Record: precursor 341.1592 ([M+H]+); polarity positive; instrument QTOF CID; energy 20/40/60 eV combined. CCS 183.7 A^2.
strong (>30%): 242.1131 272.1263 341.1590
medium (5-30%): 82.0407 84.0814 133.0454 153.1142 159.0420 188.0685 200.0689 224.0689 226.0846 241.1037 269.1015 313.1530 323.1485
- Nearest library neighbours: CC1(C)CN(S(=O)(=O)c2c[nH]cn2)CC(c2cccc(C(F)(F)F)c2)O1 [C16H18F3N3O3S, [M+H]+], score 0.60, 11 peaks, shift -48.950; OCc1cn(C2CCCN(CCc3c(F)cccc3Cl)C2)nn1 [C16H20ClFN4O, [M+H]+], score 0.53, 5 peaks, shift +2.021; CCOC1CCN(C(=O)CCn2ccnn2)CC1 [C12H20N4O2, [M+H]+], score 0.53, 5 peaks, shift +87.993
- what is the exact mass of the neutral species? 340.1511
- Which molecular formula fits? C16H19F3N4O
- Which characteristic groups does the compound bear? tertiary amine, benzene ring, morpholine, trifluoromethyl
- Any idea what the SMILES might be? n1nc(CN2CC(c3cccc(C(F)(F)F)c3)OC(C)(C)C2)c[nH]1
- Name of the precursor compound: 2,2-dimethyl-4-[(1H-1,2,3-triazol-4-yl)methyl]-6-[3-(trifluoromethyl)phenyl]morpholine
